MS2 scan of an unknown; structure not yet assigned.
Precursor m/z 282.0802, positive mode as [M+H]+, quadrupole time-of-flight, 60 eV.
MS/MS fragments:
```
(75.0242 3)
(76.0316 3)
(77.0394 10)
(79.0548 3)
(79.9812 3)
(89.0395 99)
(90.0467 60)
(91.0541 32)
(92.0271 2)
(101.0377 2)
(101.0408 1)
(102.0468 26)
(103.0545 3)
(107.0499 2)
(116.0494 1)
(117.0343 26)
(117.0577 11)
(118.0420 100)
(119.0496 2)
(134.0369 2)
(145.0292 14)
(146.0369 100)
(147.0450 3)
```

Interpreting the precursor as [M+H]+ gives M = 282.0802 - 1.0073, i.e. 281.0729 Da.
Taking C13H15NO4S from the 30 candidates at 10 ppm (+2.6 ppm error, RDBE 7).
How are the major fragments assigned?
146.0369 C9H6O2+, loss of C4H10NO2S
145.0292 C9H5O2+, loss of C4H11NO2S
118.0420 C8H6O+, loss of C5H10NO3S
117.0343 C8H5O+, loss of C5H11NO3S
102.0468 C8H6+, loss of C5H10NO4S
77.0394 C6H5+, loss of C7H11NO4S; phenyl
Substructures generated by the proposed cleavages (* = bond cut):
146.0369 *c1ccc2oc(=O)ccc2c1
145.0292 *c1ccc2oc(=O)ccc2c1
Our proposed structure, CC(C)(C)NS(=O)(=O)c1ccc2oc(=O)ccc2c1, matches the formula C13H15NO4S.
Isomeric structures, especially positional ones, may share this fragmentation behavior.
